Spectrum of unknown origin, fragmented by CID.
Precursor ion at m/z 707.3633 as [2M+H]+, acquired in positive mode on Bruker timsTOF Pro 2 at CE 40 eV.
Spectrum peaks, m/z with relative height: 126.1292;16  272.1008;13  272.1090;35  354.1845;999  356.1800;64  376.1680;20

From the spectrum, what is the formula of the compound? C17H27N3O3S
Give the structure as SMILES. Cc1cc(S(N)(=O)=O)cc(NC(=O)CN(C)C2CCCCC2)c1C
